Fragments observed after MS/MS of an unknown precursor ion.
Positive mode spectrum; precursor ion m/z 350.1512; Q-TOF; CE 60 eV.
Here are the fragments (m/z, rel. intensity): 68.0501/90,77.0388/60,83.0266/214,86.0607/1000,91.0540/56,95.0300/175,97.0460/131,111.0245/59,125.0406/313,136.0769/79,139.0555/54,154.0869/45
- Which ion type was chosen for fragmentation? [M+H]+
- Which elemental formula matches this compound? C17H20FN3O4
- Which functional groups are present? amide; alcohol; benzene ring; pyrrolidine; aryl fluoride
- What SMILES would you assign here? Cc1noc(C2CC(O)CN2C(=O)CCCOc2ccccc2F)n1
